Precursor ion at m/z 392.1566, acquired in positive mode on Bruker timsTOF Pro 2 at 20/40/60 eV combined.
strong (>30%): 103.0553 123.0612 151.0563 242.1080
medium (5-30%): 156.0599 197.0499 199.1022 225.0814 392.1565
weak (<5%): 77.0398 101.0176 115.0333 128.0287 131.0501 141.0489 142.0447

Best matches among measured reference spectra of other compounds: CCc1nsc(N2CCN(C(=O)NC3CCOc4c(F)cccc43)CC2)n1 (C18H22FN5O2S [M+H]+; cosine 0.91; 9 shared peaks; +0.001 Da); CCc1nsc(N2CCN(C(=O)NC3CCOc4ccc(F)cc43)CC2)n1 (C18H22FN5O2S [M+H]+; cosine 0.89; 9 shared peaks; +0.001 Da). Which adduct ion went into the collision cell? [M+H]+. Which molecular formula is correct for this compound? C18H22FN5O2S. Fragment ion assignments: 151.0563 C9H8FO+; 123.0612 C8H8F+. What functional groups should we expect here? urea, benzene ring, aryl fluoride. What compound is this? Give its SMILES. Cc1nsc(N2CCCN(C(=O)NC3CCOc4c(F)cccc43)CC2)n1.
